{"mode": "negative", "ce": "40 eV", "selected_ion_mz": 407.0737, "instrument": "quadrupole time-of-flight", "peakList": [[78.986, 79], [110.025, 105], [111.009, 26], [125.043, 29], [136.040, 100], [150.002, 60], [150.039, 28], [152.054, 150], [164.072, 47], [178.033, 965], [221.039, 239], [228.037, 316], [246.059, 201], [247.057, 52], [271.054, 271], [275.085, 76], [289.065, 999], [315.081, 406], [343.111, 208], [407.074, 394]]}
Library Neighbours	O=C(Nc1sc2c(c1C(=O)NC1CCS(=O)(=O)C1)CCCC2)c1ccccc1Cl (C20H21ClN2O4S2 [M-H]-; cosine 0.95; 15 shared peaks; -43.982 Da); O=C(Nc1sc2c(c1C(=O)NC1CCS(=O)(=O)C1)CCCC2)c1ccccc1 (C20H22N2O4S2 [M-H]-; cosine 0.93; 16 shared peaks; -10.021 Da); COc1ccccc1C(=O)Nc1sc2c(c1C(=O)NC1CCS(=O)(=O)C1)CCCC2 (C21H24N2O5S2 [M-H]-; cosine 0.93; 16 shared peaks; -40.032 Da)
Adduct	[M-H]-
Formula	C18H20N2O5S2
Precursor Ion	C18H19N2O5S2-
Smiles	O=C(NC1CCS(=O)(=O)C1)c1c(NC(=O)c2ccco2)sc2c1CCCC2
